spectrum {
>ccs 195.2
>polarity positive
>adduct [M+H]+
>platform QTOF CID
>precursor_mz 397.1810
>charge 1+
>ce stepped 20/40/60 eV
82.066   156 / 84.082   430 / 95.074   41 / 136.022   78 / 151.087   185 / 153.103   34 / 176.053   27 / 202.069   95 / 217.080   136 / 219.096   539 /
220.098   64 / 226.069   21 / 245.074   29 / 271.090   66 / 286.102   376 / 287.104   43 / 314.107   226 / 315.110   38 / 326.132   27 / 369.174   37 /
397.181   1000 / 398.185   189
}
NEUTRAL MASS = 396.1732
PRECURSOR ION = C20H25N6OS+
FRAGMENTS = 314.107 C15H16N5OS+, 219.096 C12H15N2S+, 84.082 C5H10N+
DIAGNOSTIC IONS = 84.082 = tetrahydropyridinium (piperidine type)
FORMULA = C20H24N6OS
RDBE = 12
GROUPS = amide; secondary amine; benzene ring; piperidine; thiazole
SMILES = O=C(c1cn(C2CCNCC2)nn1)N1CCC(c2nc3ccccc3s2)CC1
